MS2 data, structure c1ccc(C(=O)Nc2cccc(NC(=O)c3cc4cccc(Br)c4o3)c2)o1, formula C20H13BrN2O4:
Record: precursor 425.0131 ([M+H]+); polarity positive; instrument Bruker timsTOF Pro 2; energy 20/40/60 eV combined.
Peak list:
strong (>30%): 95.0134 [C5H3O2+] 145.0293 [C9H5O2+] 222.9394 [C9H4BrO2+] 425.0142 [C20H14BrN2O4+]
medium (5-30%): 166.9497 [C7H4Br+] 407.0040 [C20H12BrN2O3+]
CCS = 194.8
